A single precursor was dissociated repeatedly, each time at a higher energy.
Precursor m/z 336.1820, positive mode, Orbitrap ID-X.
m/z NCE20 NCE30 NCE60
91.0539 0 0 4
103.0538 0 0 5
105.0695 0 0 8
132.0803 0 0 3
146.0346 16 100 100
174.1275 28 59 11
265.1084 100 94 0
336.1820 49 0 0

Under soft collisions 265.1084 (C15H13N4O+) leads; under hard collisions 146.0346 (C7H4N3O+) leads.
How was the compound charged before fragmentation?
[M+H]+
Formula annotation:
C19H21N5O
Suggested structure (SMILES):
O=C(NC(CN1CCCC1)c1ccccc1)c1cnn2ccncc12
